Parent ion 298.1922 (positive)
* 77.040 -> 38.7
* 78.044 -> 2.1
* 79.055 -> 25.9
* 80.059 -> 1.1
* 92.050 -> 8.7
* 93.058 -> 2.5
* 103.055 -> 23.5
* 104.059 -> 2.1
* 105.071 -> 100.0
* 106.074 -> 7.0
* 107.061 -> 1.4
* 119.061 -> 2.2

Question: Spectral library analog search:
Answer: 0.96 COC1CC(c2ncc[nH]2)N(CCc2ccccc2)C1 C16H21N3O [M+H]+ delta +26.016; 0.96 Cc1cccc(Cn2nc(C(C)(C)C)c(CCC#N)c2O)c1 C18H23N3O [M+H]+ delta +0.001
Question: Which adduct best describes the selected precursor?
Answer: [M+H]+
Question: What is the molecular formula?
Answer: C18H23N3O
Question: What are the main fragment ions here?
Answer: 105.071 C8H9+; 103.055 C8H7+; 92.050 C6H6N+; 79.055 C6H7+; 77.040 C6H5+
Question: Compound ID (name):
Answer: N,N-dimethyl-2-{[(2-methylphenyl)methyl][(pyridin-2-yl)methyl]amino}acetamide
Question: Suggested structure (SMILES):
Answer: Cc1ccccc1CN(CC(=O)N(C)C)Cc1ccccn1
Question: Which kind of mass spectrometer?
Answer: Bruker timsTOF Pro 2
Question: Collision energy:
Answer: 60 eV
Question: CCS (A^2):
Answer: 166.4
